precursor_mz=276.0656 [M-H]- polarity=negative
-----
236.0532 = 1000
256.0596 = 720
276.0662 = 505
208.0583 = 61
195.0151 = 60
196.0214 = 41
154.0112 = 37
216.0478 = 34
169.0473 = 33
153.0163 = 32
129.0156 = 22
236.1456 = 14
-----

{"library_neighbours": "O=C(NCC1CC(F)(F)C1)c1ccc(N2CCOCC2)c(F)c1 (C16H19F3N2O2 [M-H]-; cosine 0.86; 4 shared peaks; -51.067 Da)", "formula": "C12H11F4NO2", "fragments": "256.0596 C12H9F3NO2-; 236.0532 C12H8F2NO2-; 216.0478 C12H7FNO2-; 208.0583 C11H8F2NO-; 196.0214 C9H4F2NO2-; 195.0151 C9H3F2NO2-; 154.0112 C7H2F2NO-", "groups": "amide; phenol; benzene ring; aryl fluoride", "smiles": "O=C(c1c(O)cc(F)cc1F)N(CC(F)F)C1CC1", "instrument": "Bruker timsTOF Pro 2", "collision_energy": "20 eV", "ccs": "149.8"}
